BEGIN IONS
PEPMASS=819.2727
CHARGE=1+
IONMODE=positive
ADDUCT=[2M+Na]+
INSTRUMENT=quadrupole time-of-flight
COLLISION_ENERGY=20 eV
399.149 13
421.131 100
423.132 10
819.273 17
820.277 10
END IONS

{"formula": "C20H22N4O3S"}
